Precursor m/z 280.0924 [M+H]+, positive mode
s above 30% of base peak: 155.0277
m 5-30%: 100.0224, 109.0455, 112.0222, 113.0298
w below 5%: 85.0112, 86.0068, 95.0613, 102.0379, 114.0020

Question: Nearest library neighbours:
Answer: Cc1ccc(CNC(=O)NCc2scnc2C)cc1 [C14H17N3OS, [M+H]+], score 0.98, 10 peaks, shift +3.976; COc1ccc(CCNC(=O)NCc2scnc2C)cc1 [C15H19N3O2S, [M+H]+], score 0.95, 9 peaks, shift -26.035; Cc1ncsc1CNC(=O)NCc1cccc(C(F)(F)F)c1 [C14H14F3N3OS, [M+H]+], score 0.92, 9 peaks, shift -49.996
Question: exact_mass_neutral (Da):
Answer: 279.0842
Question: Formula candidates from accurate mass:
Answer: C13H14FN3OS (+3.4 ppm), C15H12F3NO (-7.1 ppm), C10H18NO6P (-7.3 ppm), C8H17N5O2S2 (+9.9 ppm); 31 CHNOPSFCl formulas within 10 ppm
Question: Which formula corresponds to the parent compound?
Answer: C13H14FN3OS
Question: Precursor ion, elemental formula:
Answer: C13H15FN3OS+
Question: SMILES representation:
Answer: Cc1ncsc1CNC(=O)NCc1ccc(F)cc1
Question: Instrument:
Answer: Bruker timsTOF Pro 2
Question: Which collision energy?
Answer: 40 eV
